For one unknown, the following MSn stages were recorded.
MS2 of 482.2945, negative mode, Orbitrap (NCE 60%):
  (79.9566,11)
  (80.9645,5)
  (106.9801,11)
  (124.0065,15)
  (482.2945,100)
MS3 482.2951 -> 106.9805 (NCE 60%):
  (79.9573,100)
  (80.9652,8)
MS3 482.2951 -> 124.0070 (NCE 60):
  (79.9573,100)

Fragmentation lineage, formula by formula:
C26H44NO5S- -(C24H41NO2)-> C2H3O3S-
C26H44NO5S- -(C24H38O2)-> C2H6NO3S-
Adduct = [M-H]-
Formula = C26H45NO5S
Class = Lipids and lipid-like molecules > Steroids and steroid derivatives
Smiles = CC(CCC(=O)NCCS(=O)(=O)O)C1CCC2C3CCC4CC(O)CCC4(C)C3CCC12C
Name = Taurolithocholic acid
Main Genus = Homo
